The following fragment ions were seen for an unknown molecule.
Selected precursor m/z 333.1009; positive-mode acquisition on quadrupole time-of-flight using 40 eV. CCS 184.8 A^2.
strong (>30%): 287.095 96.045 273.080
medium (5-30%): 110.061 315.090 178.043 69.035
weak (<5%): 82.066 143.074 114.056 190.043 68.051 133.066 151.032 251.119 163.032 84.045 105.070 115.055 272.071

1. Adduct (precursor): [M+H]+
2. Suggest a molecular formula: C17H17ClN2O3
3. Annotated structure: Cc1cc(Cl)ccc1C=Cc1nc(C)c(CCC(=O)O)c(=O)[nH]1
